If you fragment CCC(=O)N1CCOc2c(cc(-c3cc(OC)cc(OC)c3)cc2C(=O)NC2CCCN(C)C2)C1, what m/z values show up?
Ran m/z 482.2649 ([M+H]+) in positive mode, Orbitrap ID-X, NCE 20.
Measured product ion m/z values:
482.2646 100 C27H36N3O5+
98.0960 29 C6H12N+
368.1488 6 C21H22NO5+
383.1957 3 C22H27N2O4+
